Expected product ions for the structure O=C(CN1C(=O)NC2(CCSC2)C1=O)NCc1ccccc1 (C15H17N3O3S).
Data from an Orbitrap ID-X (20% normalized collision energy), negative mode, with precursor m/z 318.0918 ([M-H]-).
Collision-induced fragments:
BEGIN PEAKS
185.0381		5 C7H9N2O2S-
272.1032		35 C14H14N3O3-
275.0851		4 C14H15N2O2S-
318.0909		100 C15H16N3O3S-
END PEAKS
